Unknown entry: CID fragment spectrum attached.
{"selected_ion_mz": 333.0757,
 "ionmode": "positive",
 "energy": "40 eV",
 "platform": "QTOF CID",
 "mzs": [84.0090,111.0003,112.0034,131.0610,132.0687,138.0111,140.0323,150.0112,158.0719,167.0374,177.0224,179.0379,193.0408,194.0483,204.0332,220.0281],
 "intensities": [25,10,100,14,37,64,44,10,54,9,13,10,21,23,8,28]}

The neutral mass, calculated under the [M+H]+ assumption, is 333.0757 - 1.0073 = 332.0684 Da.
Taking C15H13ClN4O3 from the 99 candidates at 10 ppm (+2.4 ppm error, RDBE 11).
Top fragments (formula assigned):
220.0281 C10H7ClN3O+, loss of C5H7NO2
194.0483 C9H9ClN3+, loss of C6H5NO3
179.0379 C9H8ClN2+, loss of C6H6N2O3
177.0224 C9H6ClN2+, loss of C6H8N2O3
158.0719 C9H8N3+, loss of C6H6ClNO3
140.0323 C6H6NO3+, loss of C9H8ClN3
112.0034 C4H2NO3+, loss of C11H12ClN3
111.0003 C6H4Cl+, loss of C9H10N4O3
84.0090 C3H2NO2+, loss of C12H12ClN3O
Pieces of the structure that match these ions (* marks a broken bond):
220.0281 *C(=O)Nc1cnn(-c2ccccc2Cl)c1
194.0483 *Nc1cnn(-c2ccccc2Cl)c1
179.0379 *c1cnn(-c2ccccc2Cl)c1
177.0224 *c1cnn(-c2ccccc2Cl)c1
The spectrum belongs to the C15H13ClN4O3 compound CCOc1cc(C(=O)Nc2cnn(-c3ccccc3Cl)c2)on1.
